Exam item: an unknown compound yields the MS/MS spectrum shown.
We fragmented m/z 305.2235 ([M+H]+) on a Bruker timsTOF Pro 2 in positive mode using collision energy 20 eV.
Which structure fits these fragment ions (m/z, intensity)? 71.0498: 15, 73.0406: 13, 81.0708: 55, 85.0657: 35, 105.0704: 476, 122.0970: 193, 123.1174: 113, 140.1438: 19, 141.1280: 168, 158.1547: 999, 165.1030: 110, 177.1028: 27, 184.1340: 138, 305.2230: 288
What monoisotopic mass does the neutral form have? 304.2151
Precursor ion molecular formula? C18H29N2O2+
Annotate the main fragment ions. 184.1340 C10H18NO2+; 165.1030 C9H13N2O+; 158.1547 C9H20NO+; 141.1280 C9H17O+; 123.1174 C9H15+; 122.0970 C8H12N+; 105.0704 C8H9+; 81.0708 C6H9+
What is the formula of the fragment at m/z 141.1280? C9H17O+
Loss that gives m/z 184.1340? C8H11N
Suggest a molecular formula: C18H28N2O2
What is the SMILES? Cc1ccccc1CNC(=O)NCC1CCCOC1C(C)C
